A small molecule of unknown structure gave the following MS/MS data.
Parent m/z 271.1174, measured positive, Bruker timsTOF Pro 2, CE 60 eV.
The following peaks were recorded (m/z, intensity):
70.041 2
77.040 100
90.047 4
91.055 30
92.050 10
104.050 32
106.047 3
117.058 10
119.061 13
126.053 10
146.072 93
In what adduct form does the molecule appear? [M+H]+. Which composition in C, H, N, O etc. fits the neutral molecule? C12H13F3N4. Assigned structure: FC(F)(F)CCNCc1nncn1-c1ccccc1. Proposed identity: [(4-phenyl-4H-1,2,4-triazol-3-yl)methyl](3,3,3-trifluoropropyl)amine.
